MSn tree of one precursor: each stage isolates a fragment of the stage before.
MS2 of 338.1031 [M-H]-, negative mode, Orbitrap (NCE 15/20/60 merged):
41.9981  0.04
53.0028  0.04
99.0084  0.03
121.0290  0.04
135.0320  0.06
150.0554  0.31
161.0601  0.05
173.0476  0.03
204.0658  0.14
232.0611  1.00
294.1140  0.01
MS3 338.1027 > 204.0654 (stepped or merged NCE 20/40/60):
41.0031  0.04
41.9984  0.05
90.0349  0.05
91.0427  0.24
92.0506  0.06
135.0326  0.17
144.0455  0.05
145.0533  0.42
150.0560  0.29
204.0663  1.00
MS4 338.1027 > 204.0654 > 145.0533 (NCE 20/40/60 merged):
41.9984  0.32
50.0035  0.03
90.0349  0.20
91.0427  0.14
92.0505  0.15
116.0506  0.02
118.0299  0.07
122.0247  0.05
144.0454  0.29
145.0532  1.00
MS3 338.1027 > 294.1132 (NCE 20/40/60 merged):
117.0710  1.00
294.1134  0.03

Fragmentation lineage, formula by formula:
C19H16NO5- -(C8H6O2)-> C11H10NO3- -(C2H3O2)-> C9H7NO-
C19H16NO5- -(CO2)-> C18H16NO3-
{"formula": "C19H17NO5", "smiles": "COC(=O)c1ccc(NC(=O)C2CC(=O)OC2c2ccccc2)cc1"}
